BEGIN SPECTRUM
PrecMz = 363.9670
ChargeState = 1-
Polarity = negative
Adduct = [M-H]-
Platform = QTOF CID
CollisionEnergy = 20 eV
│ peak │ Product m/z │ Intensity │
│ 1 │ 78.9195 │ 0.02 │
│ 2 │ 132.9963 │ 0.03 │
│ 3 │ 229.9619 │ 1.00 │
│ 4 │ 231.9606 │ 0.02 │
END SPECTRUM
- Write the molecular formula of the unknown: C12H13BrFNO4S
- Major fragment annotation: 229.9619 C8H6BrFNO-; 132.9963 C4H5O3S-
- What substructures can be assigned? amide; sulfone; benzene ring; aryl fluoride; aryl bromide
- Output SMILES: CC(C(=O)N1CCOc2cc(F)c(Br)cc21)S(C)(=O)=O
